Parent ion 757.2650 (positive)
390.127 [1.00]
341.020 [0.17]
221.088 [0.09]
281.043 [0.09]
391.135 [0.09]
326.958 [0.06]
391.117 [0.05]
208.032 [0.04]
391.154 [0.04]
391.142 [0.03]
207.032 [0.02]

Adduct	[2M+Na]+
Formula	C15H16F3N7O
Precursor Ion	C30H32F6N14NaO2+
Instrument	Bruker timsTOF Pro 2
Collision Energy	60 eV
Ccs	252.8
